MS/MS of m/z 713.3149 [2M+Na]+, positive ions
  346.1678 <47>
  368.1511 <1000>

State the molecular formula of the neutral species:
C17H23N5OS
Which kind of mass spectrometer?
Bruker timsTOF Pro 2
Collision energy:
20 eV
Collision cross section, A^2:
258.2
